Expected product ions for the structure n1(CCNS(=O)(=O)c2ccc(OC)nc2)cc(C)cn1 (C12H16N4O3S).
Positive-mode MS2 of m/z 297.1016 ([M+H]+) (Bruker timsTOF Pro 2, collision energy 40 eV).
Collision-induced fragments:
80.051 4
81.034 8
83.061 8
93.022 36
95.061 13
96.045 3
108.045 100
110.061 3
122.072 3
123.080 5
124.040 6
136.052 6
156.013 4
172.007 21
174.023 3
215.049 4
